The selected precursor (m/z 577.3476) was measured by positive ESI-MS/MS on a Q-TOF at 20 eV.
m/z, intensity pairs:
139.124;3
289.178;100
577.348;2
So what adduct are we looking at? [2M+H]+
Calculate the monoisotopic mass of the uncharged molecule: 288.1699
Predicted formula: C14H20N6O
Top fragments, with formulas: 289.178 C14H21N6O+
What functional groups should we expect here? primary amine, tertiary amine, pyrrolidine
Identify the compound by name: 3-({8-amino-6-azaspiro[3.4]octan-6-yl}methyl)-7-methyl-7H,8H-[1,2,4]triazolo[4,3-a]pyrazin-8-one
Please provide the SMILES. Cn1ccn2c(CN3CC(N)C4(CCC4)C3)nnc2c1=O
